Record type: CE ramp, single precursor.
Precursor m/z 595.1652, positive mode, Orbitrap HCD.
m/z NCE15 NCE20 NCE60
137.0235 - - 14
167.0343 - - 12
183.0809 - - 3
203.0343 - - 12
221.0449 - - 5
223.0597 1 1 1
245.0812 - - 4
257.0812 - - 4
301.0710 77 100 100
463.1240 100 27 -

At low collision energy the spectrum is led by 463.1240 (C22H23O11+); at high energy, 301.0710 (C16H13O6+) takes over.
1. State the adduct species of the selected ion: [M+H]+
2. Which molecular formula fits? C27H30O15
3. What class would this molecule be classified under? Phenylpropanoids and polyketides > Coumarins and derivatives > Coumarin glycosides
4. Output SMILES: COc1cc(OC2OC(COC3OCC(O)(CO)C3O)C(O)C(O)C2O)c2c(-c3ccc(O)c(O)c3)cc(=O)oc2c1
5. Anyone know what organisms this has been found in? Hintonia standleyana, Hintonia latiflora
